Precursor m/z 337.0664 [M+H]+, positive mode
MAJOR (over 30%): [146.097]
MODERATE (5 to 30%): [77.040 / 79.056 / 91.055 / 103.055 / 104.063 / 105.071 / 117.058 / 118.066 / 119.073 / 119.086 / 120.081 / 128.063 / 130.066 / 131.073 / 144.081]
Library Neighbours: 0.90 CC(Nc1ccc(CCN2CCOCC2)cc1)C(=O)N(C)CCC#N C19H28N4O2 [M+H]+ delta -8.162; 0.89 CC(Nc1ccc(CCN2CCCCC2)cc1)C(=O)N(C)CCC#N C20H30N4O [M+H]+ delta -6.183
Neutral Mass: 336.0586
Formula: C14H17BrN4O
Precursor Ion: C14H18BrN4O+
Smiles: CC(Nc1ccc(CCn2cc(Br)cn2)cc1)C(N)=O
Instrument: Bruker timsTOF Pro 2
Collision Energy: 60 eV
Ccs: 165.7
